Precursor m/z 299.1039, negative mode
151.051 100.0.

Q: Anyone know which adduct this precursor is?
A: [M-H]-
Q: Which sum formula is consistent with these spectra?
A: C16H16N2O4
Q: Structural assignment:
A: Cn1cc(C(=O)NCC(C(=O)O)c2ccccc2)ccc1=O
Q: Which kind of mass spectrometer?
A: Bruker timsTOF Pro 2
Q: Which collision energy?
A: stepped 20/40/60 eV
Q: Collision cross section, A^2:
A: 271.9
